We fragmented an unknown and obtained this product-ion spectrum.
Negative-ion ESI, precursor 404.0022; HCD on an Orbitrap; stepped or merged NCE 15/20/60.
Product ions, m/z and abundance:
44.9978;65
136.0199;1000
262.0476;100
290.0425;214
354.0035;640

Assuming [M-H]-, subtracting the adduct gives 404.0022 + 1.0073 = 405.0095 Da for the neutral.
Accurate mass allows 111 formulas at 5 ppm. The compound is C16H8F5NO4S (+0.1 ppm, 11 rings plus double bonds).
Product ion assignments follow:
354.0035 C16H5F5NOS-, loss of H2O3
290.0425 C15H7F3NO2-, loss of CF2O2S
262.0476 C14H7F3NO-, loss of C2F2O3S
136.0199 C7H3FNO-, loss of C9H4F4O3S
Compound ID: HIF-2alpha-IN-1; molecular formula C16H8F5NO4S; SMILES N#Cc1cc(F)cc(Oc2ccc3c(c2C(F)F)C(O)C(F)(F)S3(=O)=O)c1
